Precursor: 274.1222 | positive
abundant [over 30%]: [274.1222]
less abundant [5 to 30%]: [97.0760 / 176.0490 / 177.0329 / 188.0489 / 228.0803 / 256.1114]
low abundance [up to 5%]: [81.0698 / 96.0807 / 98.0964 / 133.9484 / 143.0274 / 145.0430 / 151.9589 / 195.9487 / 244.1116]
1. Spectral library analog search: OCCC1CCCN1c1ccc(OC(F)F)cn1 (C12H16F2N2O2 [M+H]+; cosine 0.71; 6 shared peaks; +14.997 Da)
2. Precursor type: [M+H]+
3. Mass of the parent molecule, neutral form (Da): 273.1147
4. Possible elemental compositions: C11H19N3O3S (+0.8 ppm), C8H20FN3O4S (-3.4 ppm), C6H20ClN7OS (+3.9 ppm), C6H14F3N7O2 (-4.3 ppm), C8H17F2N3O5 (+4.7 ppm); 14 CHNOPSFCl formulas within 5 ppm
5. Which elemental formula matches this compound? C11H19N3O3S
6. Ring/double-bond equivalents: 4
7. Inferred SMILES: Cc1nc(S(=O)(=O)N2CCCC2CCO)cn1C
8. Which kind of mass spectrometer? Orbitrap ID-X
9. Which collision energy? 20% (normalized)
